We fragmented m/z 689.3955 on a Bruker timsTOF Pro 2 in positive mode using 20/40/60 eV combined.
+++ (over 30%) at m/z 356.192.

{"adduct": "[2M+Na]+", "formula": "C16H26F3N3O", "rdbe": "4"}
